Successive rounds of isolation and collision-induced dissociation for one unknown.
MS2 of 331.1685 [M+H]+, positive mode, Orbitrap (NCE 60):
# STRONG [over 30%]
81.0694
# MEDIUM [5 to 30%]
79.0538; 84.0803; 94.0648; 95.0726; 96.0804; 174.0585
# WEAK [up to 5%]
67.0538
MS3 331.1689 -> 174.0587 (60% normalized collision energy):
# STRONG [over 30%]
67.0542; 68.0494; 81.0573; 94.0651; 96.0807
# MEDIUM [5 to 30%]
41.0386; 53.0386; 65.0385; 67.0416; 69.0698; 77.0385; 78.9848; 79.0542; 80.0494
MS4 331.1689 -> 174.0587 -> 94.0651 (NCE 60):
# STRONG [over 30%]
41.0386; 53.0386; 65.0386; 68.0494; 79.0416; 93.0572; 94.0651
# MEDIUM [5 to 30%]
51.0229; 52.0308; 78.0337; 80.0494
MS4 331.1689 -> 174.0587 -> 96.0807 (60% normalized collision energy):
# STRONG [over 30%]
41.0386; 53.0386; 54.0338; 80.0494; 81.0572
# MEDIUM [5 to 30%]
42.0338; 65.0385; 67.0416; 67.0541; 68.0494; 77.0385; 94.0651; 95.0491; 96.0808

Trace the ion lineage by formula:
C15H27N2O4S+ -(C8H15NO2)-> C7H12NO2S+ -(CH4O2S)-> C6H8N+
C15H27N2O4S+ -(C8H15NO2)-> C7H12NO2S+ -(CH2O2S)-> C6H10N+
FORMULA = C15H26N2O4S
SMILES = COC1(CNC(=O)C2CC=CCC2)CCN(S(C)(=O)=O)CC1
